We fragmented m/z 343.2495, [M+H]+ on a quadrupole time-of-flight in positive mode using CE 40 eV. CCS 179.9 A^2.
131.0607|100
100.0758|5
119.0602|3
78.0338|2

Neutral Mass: 342.2420
Formula: C20H30N4O
Diagnostic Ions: 100.0758 = methylene-morpholinium
Groups: secondary amine; tertiary amine; pyridine; morpholine; imidazole
Smiles: c1ccn2c(CNCC3(CN4CCOCC4)CCCCC3)cnc2c1
Name: ({imidazo[1,2-a]pyridin-3-yl}methyl)({1-[(morpholin-4-yl)methyl]cyclohexyl}methyl)amine
